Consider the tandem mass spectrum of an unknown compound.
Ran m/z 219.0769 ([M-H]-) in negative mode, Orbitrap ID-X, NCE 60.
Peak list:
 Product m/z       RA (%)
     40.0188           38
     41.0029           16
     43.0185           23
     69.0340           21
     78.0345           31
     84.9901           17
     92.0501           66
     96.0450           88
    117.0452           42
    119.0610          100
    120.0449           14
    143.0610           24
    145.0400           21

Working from [M-H]-: M = 219.0769 + 1.0073 = 220.0842 Da.
5 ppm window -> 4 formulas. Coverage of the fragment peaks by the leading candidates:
C6H13ClN6O +1.1 ppm, 56%
C9H14F2N2S -1.8 ppm, 47%
C11H12N2O3 -2.8 ppm, 97%
C6H12F4N2O2 +3.1 ppm, 8%
A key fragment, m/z 119.0610, matches C7H7N2- derived from C11H12N2O3 and has no counterpart in C6H13ClN6O.
On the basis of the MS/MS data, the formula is C11H12N2O3 (-2.8 ppm; 7 rings and double bonds).
Fragment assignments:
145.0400 C8H5N2O-, loss of C3H6O2
143.0610 C9H7N2-, loss of C2H4O3
119.0610 C7H7N2-, loss of C4H4O3
117.0452 C7H5N2-, loss of C4H6O3
96.0450 C5H6NO-, loss of C6H5NO2
78.0345 C5H4N-, loss of C6H7NO3
69.0340 C4H5O-, loss of C7H6N2O2
43.0185 C2H3O-, loss of C9H8N2O2
40.0188 C2H2N-, loss of C9H9NO3
Interpreted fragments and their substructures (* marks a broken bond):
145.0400 *CCN(*)C(=O)c1ccncc1
78.0345 *c1ccncc1
The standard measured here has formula C11H12N2O3 and structure O=C(O)C1CCCN1C(=O)c1ccncc1.
Note: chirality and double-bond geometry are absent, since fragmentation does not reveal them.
